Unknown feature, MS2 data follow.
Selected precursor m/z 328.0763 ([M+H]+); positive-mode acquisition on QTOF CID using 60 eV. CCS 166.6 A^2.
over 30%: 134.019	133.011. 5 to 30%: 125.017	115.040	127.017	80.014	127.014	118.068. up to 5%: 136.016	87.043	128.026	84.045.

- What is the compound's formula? C15H18ClNO3S
- Enter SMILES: COC(=O)CCC(=O)N1CCSCC1c1ccc(Cl)cc1
